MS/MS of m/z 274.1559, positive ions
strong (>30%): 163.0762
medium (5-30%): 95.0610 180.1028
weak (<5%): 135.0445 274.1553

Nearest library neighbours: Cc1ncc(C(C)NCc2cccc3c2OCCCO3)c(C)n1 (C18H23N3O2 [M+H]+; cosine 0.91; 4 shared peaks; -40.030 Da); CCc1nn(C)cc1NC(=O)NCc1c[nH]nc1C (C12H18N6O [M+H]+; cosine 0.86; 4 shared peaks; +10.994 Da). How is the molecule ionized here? [M+H]+. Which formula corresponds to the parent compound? C15H19N3O2. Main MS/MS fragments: 180.1028 C10H14NO2+; 163.0762 C10H11O2+; 95.0610 C5H7N2+. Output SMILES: Cc1n[nH]cc1CNCc1cccc2c1OCCCO2. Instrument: Bruker timsTOF Pro 2. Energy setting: 20 eV. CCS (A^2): 165.9.
